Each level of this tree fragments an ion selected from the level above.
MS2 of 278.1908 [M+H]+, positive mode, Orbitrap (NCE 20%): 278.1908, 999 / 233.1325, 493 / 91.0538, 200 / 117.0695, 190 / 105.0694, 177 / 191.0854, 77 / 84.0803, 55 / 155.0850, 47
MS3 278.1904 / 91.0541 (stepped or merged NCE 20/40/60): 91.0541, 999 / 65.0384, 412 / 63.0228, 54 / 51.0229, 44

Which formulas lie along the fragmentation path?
C20H24N+, minus C13H17N gives C7H7+
FORMULA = C20H23N
CLASS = Benzenoids > Dibenzocycloheptenes
SMILES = CN(C)CCC=C1c2ccccc2CCc2ccccc21
NAME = amitriptyline
